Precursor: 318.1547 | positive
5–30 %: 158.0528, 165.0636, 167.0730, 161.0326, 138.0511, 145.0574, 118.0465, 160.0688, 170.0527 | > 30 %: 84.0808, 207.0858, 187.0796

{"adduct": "[M+H]+", "neutral_mass": "317.1463", "candidate_formulas": "C10H20ClN9O (-1.6 ppm), C13H18F3N5O (+3.4 ppm), C10H25ClFN5OS (+6.9 ppm), C12H22F3NO5 (+7.6 ppm), C12H20FN5O4 (-7.9 ppm); 32 CHNOPSFCl formulas within 10 ppm", "formula": "C13H18F3N5O", "smiles": "CN(C)c1cc(C(F)(F)F)nc(NC2CCCCNC2=O)n1", "name": "3-{[4-(dimethylamino)-6-(trifluoromethyl)pyrimidin-2-yl]amino}azepan-2-one", "instrument": "Bruker timsTOF Pro 2", "collision_energy": "60 eV", "ccs": "168.8"}
